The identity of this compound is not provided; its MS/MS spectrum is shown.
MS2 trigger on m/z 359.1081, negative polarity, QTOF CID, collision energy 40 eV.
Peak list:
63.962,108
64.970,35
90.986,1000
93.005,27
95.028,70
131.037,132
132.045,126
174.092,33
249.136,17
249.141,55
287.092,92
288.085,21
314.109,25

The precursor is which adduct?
[M+HCOO]-
What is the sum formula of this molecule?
C14H19FN2O3S
Substructures:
amide, tertiary amine, benzene ring, aryl fluoride
Enter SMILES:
O=C(CN1CCCS(=O)(=O)CC1)NCc1ccccc1F
